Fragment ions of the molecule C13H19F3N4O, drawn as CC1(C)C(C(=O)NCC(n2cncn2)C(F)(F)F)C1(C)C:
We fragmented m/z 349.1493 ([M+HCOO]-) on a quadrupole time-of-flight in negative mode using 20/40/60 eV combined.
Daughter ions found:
+++ (30-100%): [130.022 [C4H2F2N3-] 303.144 [C13H18F3N4O-]]
++ (5-30%): [83.004 103.011 150.028 [C4H3F3N3-] 160.033 243.125 [C13H15N4O-] 263.131 [C13H16FN4O-]]
+ (0-5%): [110.015 [C4HFN3-] 140.026]
Ion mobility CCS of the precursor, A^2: 173.7
